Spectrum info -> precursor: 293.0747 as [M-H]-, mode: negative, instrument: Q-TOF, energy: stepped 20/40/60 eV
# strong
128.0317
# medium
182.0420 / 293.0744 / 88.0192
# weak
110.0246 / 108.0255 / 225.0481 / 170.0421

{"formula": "C14H12F2N2O3", "smiles": "O=C(CCNC(=O)c1ccco1)Nc1ccc(F)c(F)c1"}
